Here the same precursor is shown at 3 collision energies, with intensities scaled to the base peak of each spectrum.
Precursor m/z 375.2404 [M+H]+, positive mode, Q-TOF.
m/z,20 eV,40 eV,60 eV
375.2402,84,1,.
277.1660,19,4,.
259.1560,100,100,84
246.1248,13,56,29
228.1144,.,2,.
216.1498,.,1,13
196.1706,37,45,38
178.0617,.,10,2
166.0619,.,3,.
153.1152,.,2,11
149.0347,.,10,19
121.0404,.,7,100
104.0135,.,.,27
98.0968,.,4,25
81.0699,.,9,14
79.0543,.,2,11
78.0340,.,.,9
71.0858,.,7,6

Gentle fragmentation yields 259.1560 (C14H19N4O+) as the main ion, while stronger fragmentation makes 121.0404 (C6H5N2O+) the main ion.
Assigned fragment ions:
277.1660 C14H21N4O2+, 259.1560 C14H19N4O+, 246.1248 C13H16N3O2+, 216.1498 C13H18N3+, 196.1706 C12H22NO+, 149.0347 C7H5N2O2+, 121.0404 C6H5N2O+, 104.0135 C6H2NO+
Write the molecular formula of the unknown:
C20H30N4O3
Q: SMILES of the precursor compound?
c1ccc(C(N)=O)nc1C(=O)N(C)CC1CCCCN1C(=O)C(C)C(C)C
